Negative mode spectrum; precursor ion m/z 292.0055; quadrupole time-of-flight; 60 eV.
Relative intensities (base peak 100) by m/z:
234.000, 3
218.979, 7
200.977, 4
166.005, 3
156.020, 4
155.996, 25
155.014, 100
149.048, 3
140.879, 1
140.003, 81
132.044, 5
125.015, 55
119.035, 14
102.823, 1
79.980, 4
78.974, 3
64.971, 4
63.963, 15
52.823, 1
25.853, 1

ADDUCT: [M-H]-
FORMULA: C10H12ClNO5S
RDBE: 5
SMILES: S(=O)(=O)(NCC(=O)O)c1cc(Cl)c(OC)cc1C
